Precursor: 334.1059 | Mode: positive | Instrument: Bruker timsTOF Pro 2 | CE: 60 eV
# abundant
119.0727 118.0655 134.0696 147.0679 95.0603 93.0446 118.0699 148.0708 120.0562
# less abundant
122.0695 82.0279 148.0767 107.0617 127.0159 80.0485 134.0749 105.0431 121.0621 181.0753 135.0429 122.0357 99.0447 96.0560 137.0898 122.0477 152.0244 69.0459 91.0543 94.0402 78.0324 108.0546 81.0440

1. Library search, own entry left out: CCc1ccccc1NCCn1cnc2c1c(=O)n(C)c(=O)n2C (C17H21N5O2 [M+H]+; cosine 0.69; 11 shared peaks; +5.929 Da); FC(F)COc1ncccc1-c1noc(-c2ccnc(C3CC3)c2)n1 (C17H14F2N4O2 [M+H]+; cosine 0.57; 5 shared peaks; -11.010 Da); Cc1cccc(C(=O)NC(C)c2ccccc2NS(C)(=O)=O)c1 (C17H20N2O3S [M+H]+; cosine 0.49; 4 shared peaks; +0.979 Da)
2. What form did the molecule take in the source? [M+H]+
3. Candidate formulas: C15H16ClN5O2 (-1.9 ppm), C9H20FN3O7S (-5.9 ppm), C8H18F2N5O5P (-8.2 ppm); 72 CHNOPSFCl formulas within 10 ppm
4. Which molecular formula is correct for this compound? C15H16ClN5O2
5. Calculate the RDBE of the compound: 10
6. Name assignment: 7-{2-[(4-chlorophenyl)amino]ethyl}-1,3-dimethyl-2,3,6,7-tetrahydro-1H-purine-2,6-dione
7. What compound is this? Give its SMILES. Cn1c(=O)c2c(ncn2CCNc2ccc(Cl)cc2)n(C)c1=O
